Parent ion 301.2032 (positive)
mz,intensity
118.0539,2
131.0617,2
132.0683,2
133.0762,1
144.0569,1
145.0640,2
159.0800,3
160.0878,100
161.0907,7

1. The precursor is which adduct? [M+H]+
2. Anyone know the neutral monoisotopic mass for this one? 300.1950
3. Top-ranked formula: C17H24N4O
4. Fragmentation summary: 160.0878 C9H10N3+
5. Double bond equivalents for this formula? 8
6. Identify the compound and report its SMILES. Cc1nn(C)c2ncc(CN3CCOC(C4CCC4)C3)cc12
7. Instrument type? Bruker timsTOF Pro 2
8. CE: 20/40/60 eV combined
9. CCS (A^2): 179.8
